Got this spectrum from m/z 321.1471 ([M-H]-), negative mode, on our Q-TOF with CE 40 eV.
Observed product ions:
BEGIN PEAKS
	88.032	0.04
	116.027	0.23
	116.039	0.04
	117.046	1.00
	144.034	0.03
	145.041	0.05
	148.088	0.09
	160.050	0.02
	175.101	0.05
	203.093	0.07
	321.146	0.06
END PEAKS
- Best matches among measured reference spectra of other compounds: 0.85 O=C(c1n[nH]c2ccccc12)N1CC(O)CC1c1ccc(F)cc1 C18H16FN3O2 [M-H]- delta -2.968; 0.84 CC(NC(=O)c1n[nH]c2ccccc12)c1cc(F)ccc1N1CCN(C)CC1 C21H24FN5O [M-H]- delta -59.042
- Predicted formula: C17H18N6O
- Structure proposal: CCNc1cc2c(nn1)CCN(C(=O)c1n[nH]c3ccccc13)C2
